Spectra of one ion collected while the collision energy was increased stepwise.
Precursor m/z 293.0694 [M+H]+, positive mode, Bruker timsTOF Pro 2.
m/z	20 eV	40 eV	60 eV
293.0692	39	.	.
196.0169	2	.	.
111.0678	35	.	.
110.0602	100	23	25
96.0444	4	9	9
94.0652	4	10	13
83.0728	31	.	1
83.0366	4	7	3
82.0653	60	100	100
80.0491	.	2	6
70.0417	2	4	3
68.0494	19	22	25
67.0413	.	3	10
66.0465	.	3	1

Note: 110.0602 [C6H8NO+] is the top peak at low CE, replaced by 82.0653 [C5H8N+] once the energy is high.
Formula	C14H13ClN2O3
Smiles	COc1cc(C#N)cc(Cl)c1OCc1c(C)noc1C
Name	3-chloro-4-[(3,5-dimethyl-1,2-oxazol-4-yl)methoxy]-5-methoxybenzonitrile
